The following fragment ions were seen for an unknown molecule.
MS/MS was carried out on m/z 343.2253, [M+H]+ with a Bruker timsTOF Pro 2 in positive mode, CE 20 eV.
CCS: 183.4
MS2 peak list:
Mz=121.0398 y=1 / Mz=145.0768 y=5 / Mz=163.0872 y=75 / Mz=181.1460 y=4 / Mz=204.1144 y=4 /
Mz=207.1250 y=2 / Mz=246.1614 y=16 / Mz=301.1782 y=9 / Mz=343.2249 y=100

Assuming [M+H]+, what neutral mass results? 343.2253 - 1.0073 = 342.2180 Da.
25 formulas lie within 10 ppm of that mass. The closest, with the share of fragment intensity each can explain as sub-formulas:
C15H27FN6O2 +0.2 ppm, 71%
C16H31N4O2P -1.3 ppm, 71%
C10H28ClFN10 +2.7 ppm, 78%
C18H26N6O +3.5 ppm, 100%
C15H30N6OS -6.3 ppm, 71%
With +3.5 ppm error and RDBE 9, C18H26N6O fits the fragments better than the alternatives.
Diagnostic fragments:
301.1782 C15H21N6O+, loss of propene (C3H6)
246.1614 C14H20N3O+, loss of C4H7N3
204.1144 C11H14N3O+, loss of C7H13N3
163.0872 C9H11N2O+, loss of C9H16N4
145.0768 C9H9N2+, loss of C9H18N4O
These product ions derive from Cc1nc(C)n(C2CCCN(C(=O)c3cccnc3NC(C)C)C2)n1, molecular formula C18H26N6O.
